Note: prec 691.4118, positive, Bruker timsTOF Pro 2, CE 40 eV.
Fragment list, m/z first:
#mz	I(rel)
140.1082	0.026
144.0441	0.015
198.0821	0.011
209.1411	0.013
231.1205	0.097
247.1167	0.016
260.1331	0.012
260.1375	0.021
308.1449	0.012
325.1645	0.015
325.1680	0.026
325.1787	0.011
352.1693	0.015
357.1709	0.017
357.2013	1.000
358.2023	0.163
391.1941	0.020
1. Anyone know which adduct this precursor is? [2M+Na]+
2. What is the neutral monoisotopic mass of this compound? 334.2117
3. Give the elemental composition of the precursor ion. C32H52N12NaO4+
4. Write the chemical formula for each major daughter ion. 357.2013 C16H26N6NaO2+
5. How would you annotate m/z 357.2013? C16H26N6NaO2+
6. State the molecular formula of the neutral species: C16H26N6O2
7. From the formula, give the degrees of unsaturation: 7
8. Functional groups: alcohol, tertiary amine, piperidine
9. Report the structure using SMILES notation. C1(O)(Cc2nncn2C)CCCN(Cc2nc(C(C)(C)C)no2)C1
